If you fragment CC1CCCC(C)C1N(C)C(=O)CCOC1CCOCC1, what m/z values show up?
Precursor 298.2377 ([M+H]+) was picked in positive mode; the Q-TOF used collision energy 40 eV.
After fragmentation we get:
226.1805 (4)(C13H24NO2+) 214.1805 (6)(C12H24NO2+) 196.1712 (7)(C12H22NO+) 116.0714 (32)(C5H10NO2+) 111.1179 (10)(C8H15+) 104.0716 (39)(C4H10NO2+) 86.0605 (100)(C4H8NO+) 85.0651 (5)(C5H9O+) 69.0702 (19)(C5H9+) 67.0547 (8)(C5H7+)
CCS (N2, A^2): 178.1
